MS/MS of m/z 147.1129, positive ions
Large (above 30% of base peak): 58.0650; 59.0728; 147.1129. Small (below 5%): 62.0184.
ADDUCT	[M]+
FORMULA	C6H15N2O2+
FRAGMENTS	59.0728 C3H9N+, 58.0650 C3H8N+
SMILES	C[N+](C)(C)NCCC(=O)O
NAME	Mildronate
INSTRUMENT	Orbitrap ID-X
COLLISION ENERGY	NCE 20
